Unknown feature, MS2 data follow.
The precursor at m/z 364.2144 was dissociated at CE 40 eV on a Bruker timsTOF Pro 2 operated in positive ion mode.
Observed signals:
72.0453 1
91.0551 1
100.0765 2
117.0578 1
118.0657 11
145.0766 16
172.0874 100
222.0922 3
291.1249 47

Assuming [M+H]+, what neutral mass results? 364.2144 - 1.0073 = 363.2071 Da.
For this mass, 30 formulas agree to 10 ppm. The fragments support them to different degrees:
C18H26FN5O2 +0.2 ppm, 72%
C19H30N3O2P -1.2 ppm, 98%
C20H30ClN3O -1.7 ppm, 98%
C21H25N5O +3.3 ppm, 100%
C20H29NO5 +7.0 ppm, 90%
Note: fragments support C21H25N5O best. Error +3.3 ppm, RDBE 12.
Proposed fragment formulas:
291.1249 C17H15N4O+, loss of diethylamine (C4H11N)
172.0874 C10H10N3+, loss of C11H16N2O
145.0766 C9H9N2+, loss of C12H17N3O
118.0657 C8H8N+, loss of C13H18N4O
Fragmentation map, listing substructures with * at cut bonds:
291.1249 *C(=O)c1ccc(NCc2ccc(-n3cncn3)c(C)c2)cc1
172.0874 *Cc1ccc(-n2cncn2)c(C)c1
118.0657 *NCc1ccc(*)c(C)c1
These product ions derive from Cc1cc(CNc2ccc(C(=O)N(CC)CC)cc2)ccc1-n1cncn1, molecular formula C21H25N5O.
